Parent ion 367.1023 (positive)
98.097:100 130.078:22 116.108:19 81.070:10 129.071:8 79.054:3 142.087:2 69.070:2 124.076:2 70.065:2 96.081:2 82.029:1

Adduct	[M+H]+
Neutral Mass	366.0943
Formula	C17H23BrN2O2
Fragments	130.078 C10H10+; 129.071 C10H9+; 116.108 C6H14NO+; 98.097 C6H12N+; 81.070 C6H9+
Smiles	CC1CC(O)CN(C(=O)NC2CC(c3ccc(Br)cc3)C2)C1
Instrument	Bruker timsTOF Pro 2
Collision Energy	40 eV
Ccs	187.7
